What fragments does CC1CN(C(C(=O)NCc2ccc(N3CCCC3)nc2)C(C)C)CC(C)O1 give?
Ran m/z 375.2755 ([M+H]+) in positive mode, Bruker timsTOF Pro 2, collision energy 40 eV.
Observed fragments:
peak_mz = { 161.1079, 170.1545, 232.1808, 204.1138, 163.1211, 246.1531, 273.1708 };
abundance = { 100, 18, 7, 7, 4, 3, 3 };
annotation = ["C10H13N2+", "C10H20NO+", "C14H22N3+", "C11H14N3O+", "C10H15N2+", "", "C15H21N4O+"]
Ion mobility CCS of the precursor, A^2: 197.6
